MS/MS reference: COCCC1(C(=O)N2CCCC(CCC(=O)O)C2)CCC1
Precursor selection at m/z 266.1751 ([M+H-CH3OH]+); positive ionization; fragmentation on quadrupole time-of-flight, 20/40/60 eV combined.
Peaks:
79.055:5 C6H7+
81.069:2 C6H9+
83.050:2 C5H7O+
136.114:3 C9H14N+
165.113:2
178.123:15 C11H16NO+
238.143:52 C13H20NO3+
266.175:100 C15H24NO3+
Collision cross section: 159.4
